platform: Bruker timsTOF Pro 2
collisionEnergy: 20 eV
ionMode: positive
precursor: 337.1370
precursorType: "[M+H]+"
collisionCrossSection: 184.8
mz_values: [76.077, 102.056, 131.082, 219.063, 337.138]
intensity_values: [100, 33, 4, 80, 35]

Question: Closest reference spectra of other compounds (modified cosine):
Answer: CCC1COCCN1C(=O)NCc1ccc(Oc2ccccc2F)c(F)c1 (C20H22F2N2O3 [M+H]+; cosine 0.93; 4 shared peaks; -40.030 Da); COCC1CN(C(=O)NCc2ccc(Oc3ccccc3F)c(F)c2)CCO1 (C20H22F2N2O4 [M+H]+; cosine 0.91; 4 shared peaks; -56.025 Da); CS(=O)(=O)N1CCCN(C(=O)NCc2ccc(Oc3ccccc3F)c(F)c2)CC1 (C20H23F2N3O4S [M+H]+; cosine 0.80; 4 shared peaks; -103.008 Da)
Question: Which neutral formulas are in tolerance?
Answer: C16H23ClF2O3 (-1.9 ppm), C8H20F3N6O3P (+3.2 ppm), C17H18F2N2O3 (+3.5 ppm); 63 CHNOPSFCl formulas within 10 ppm
Question: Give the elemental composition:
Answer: C17H18F2N2O3
Question: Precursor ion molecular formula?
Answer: C17H19F2N2O3+
Question: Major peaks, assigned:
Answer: 219.063 C13H9F2O+; 131.082 C5H11N2O2+; 102.056 C4H8NO2+; 76.077 C3H10NO+
Question: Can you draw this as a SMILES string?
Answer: N(C)(CCO)C(=O)NCc1ccc(Oc2ccccc2F)c(F)c1
Question: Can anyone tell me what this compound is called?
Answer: 1-{[3-fluoro-4-(2-fluorophenoxy)phenyl]methyl}-3-(2-hydroxyethyl)-3-methylurea
